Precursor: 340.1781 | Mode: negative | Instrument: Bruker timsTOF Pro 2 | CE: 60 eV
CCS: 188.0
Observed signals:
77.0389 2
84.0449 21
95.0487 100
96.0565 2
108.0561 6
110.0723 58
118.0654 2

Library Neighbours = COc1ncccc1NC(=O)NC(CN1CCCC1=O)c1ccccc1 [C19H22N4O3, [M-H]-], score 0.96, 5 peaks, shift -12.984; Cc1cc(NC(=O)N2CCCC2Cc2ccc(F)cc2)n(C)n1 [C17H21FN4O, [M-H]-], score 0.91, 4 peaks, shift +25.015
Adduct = [M-H]-
Formula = C18H23N5O2
Fragments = 110.0723 C5H8N3-, 108.0561 C5H6N3-, 95.0487 C6H7O-, 84.0449 C4H6NO-
Rdbe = 10
Smiles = Cc1cc(NC(=O)NC(CN2CCCC2=O)c2ccccc2)n(C)n1
